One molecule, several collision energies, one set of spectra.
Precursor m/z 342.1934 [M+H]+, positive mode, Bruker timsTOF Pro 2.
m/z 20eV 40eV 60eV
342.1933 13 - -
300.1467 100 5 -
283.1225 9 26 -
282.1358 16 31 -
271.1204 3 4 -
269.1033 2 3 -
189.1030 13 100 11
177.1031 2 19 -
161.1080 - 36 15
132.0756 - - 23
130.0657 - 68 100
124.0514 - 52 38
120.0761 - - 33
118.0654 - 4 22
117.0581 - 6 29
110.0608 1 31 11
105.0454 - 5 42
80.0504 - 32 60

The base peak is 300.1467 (C15H18N5O2+) when the collision energy is low and 130.0657 (C9H8N+) when it is high.
FRAGMENTS: 300.1467 C15H18N5O2+; 283.1225 C15H15N4O2+; 282.1358 C15H16N5O+; 189.1030 C11H13N2O+; 177.1031 C10H13N2O+; 161.1080 C10H13N2+; 130.0657 C9H8N+; 124.0514 C5H6N3O+
FORMULA: C18H23N5O2
SMILES: CC(C)Oc1nccnc1NCC1CC(=O)N(C)C1c1ccncc1
